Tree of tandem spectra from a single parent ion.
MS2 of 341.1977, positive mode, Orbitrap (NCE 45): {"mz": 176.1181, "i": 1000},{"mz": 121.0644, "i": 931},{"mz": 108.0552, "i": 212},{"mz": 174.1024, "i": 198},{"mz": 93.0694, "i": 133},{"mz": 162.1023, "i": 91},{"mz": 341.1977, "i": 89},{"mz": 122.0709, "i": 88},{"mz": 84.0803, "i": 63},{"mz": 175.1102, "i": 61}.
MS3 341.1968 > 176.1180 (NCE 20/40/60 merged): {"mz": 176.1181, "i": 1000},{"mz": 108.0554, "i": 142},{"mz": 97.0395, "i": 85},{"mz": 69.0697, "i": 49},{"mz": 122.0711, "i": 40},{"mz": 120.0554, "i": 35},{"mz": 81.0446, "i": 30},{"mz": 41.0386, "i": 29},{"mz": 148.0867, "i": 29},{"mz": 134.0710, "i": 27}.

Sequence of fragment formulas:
C19H25N4O2+ -(C9H11NO2)-> C10H14N3+
Selected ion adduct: [M+H]+. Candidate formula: C19H24N4O2. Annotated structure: CC(Oc1ccccc1)C(=O)NCC1CCN(c2cnccn2)CC1.
